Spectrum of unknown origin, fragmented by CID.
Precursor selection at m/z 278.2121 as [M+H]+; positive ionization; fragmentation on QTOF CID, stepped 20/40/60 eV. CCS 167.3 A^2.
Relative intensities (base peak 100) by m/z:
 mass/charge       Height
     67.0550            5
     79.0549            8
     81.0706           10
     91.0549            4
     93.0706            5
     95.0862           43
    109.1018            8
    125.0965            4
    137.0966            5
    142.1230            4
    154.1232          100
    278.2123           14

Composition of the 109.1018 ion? C8H13+
Which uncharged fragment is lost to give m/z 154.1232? C8H12O
Proposed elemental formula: C17H27NO2
Assigned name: 2-{bicyclo[2.2.1]heptan-2-yl}-N-[4-(prop-2-en-1-yl)oxan-4-yl]acetamide
SMILES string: C(C=C)C1(NC(=O)CC2CC3CCC2C3)CCOCC1
